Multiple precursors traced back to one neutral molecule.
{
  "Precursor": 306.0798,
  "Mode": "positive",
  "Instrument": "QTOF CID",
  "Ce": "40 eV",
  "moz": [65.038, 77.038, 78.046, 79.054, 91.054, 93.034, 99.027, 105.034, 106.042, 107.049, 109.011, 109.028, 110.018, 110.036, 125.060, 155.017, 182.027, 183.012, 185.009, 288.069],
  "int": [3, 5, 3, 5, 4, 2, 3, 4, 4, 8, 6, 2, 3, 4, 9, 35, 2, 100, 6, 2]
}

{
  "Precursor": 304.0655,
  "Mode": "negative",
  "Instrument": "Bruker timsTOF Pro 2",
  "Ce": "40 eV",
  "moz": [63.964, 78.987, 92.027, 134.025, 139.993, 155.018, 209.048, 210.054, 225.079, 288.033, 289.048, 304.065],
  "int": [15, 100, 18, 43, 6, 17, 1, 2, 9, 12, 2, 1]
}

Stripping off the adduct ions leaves 305.0725 from 306.0798 as [M+H]+; 305.0728 from 304.0655 as [M-H]-.
formula: C15H15NO4S
fragments: from the [M+H]+ precursor, 183.012 C8H7O3S+, 155.017 C7H7O2S+, 109.011 C6H5S+, 107.049 C7H7O+, 77.038 C6H5+
smiles: COc1cccc(NC(=O)c2cccc(S(C)(=O)=O)c2)c1
